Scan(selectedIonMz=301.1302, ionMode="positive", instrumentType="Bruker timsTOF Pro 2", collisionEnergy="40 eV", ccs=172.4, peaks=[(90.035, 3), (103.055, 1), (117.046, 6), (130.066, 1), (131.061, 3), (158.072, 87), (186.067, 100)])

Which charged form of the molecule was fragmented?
[M+H]+
Formulas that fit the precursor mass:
C12H17FN4O4 (-1.5 ppm), C15H16N4O3 (+2.3 ppm), C13H13FN8 (-6.0 ppm), C8H21FN6OS2 (+9.0 ppm); 37 CHNOPSFCl formulas within 10 ppm
Proposed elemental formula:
C15H16N4O3
Parent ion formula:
C15H17N4O3+
Note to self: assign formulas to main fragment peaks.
186.067 C10H8N3O+; 158.072 C9H8N3+; 90.035 C6H4N+
Sum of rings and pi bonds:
10
2D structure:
C1(C(=O)O)CCN(C(=O)c2ccc(-c3nnc(C)[nH]3)cc2)C1
